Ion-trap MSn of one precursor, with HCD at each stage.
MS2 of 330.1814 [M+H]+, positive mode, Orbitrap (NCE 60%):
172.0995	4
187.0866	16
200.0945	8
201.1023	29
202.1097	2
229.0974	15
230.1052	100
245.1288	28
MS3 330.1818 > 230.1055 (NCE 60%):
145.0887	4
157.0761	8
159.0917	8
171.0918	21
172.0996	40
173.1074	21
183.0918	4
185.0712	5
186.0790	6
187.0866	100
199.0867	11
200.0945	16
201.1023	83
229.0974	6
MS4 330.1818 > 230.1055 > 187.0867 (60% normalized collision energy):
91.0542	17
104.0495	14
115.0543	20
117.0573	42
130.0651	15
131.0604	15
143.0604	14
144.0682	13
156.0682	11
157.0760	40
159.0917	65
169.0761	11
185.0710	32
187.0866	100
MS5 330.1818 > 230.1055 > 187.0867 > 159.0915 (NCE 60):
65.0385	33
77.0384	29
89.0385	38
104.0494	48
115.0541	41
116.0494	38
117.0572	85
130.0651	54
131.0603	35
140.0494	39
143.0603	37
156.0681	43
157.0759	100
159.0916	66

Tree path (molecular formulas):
C18H24N3O3+ -(C5H10NO)-> C13H14N2O2+ -(C2H3O)-> C11H11N2O+ -(CO)-> C10H11N2+
{"formula": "C18H23N3O3", "smiles": "COc1cc(OC)c2nc(C)c3c(c2c1)CN(C(=O)NC(C)C)C3", "name": "N-isopropyl-6,8-dimethoxy-4-methyl-1,3-dihydro-2H-pyrrolo[3,4-c]quinoline-2-carboxamide"}
